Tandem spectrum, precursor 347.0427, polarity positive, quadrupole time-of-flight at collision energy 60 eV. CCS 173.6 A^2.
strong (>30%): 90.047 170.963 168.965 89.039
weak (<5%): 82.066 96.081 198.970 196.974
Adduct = [M+H]+
Precursor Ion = C13H20BrN2O2S+
Fragments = 168.965 C7H6Br+; 90.047 C7H6+; 89.039 C7H5+; 82.066 C5H8N+
Formula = C13H19BrN2O2S
Rdbe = 5
Smiles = Cc1cc(S(=O)(=O)N2CCC(N)CC2C)ccc1Br
Name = 1-(4-bromo-3-methylbenzenesulfonyl)-2-methylpiperidin-4-amine
